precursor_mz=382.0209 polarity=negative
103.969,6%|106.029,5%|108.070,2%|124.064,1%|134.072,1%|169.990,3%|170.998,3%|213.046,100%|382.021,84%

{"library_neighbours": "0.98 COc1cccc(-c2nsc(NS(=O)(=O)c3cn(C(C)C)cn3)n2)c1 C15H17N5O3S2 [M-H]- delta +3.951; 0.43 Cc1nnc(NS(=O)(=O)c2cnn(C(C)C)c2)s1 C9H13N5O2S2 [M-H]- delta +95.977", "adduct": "[M-H]-", "candidate_formulas": "C10H17Cl2F2N3O4S (-0.8 ppm), C14H14ClN5O2S2 (+1.1 ppm), C10H19ClFNO7S2 (+1.6 ppm), C14H6ClF4N7 (-7.2 ppm); 176 CHNOPSFCl formulas within 10 ppm", "formula": "C14H14ClN5O2S2", "smiles": "CC(C)n1cnc(S(=O)(=O)Nc2nc(-c3ccccc3Cl)ns2)c1", "instrument": "Bruker timsTOF Pro 2", "collision_energy": "stepped 20/40/60 eV", "ccs": "188.4"}
